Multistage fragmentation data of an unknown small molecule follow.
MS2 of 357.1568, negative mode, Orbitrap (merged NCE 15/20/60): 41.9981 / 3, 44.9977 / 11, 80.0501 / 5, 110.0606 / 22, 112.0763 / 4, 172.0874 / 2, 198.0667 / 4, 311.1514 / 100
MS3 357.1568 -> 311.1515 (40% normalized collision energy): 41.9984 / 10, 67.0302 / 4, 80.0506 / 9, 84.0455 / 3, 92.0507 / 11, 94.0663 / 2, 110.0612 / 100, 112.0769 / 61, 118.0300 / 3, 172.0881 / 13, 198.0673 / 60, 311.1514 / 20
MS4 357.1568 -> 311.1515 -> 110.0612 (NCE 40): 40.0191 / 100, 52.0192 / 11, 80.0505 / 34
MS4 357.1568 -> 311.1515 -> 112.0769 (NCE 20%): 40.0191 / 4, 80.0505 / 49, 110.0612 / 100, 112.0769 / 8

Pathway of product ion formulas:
C18H21N4O4- -(CH2O2)-> C17H19N4O2- -(C11H11N3O)-> C6H8NO-
C18H21N4O4- -(CH2O2)-> C17H19N4O2- -(C11H9N3O)-> C6H10NO-
adduct	[M+HCOO]-
formula	C17H20N4O2
smiles	O=C(Nc1cccc(Cn2cccn2)c1)N1C2CCC1COC2
